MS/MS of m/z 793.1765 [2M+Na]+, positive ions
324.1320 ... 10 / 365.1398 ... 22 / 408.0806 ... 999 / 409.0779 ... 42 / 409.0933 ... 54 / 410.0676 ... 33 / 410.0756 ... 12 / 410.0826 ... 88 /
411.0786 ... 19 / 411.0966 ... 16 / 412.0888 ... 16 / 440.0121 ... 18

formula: C19H19N3O2S2
instrument: Bruker timsTOF Pro 2
collision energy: 40 eV
